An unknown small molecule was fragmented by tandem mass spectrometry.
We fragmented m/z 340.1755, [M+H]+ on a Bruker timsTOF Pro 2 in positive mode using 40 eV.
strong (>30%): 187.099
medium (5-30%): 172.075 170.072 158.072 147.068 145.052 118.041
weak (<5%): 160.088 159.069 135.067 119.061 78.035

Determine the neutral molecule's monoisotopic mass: 339.1671
Any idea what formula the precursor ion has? C16H21F3N5+
Which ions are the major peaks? 187.099 C10H11N4+; 172.075 C9H8N4+; 170.072 C10H8N3+; 147.068 C7H7N4+; 118.041 C6H4N3+
State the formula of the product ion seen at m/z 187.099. C10H11N4+
Which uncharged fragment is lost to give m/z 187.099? C6H10F3N
Empirical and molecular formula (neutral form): C16H20F3N5
RDBE: 8
What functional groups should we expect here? tertiary amine, aniline nitrogen, nitrile, piperidine, pyrimidine, trifluoromethyl
Connectivity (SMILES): Cc1cc(C#N)nc(NC2CC(N3CCC(C(F)(F)F)CC3)C2)n1
